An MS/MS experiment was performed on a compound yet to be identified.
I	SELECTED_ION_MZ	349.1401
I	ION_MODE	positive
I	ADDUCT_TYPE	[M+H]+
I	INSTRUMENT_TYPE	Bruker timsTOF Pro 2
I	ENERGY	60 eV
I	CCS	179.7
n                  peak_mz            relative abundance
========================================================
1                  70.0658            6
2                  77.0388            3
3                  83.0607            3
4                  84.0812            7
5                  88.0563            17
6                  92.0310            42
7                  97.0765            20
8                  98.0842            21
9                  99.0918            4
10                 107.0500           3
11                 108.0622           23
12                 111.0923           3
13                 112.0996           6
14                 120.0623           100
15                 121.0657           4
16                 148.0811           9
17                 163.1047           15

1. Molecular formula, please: C15H22F2N2O3S
2. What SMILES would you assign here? COc1cccc(S(=O)(=O)CCN2CCN(CC(F)F)CC2)c1
3. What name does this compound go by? 1-(2,2-difluoroethyl)-4-[2-(3-methoxybenzenesulfonyl)ethyl]piperazine
